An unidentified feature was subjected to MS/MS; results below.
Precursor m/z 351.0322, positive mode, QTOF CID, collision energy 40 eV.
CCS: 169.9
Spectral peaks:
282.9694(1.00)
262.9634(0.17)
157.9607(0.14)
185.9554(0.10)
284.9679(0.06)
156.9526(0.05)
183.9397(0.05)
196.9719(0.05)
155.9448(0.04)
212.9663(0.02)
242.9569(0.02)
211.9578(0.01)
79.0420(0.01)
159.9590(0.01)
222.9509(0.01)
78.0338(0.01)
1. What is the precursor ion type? [M+H]+
2. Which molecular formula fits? C13H14BrF3N2O
3. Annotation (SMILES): C(C)(C1CC1)N(CC(F)(F)F)C(=O)c1cncc(Br)c1
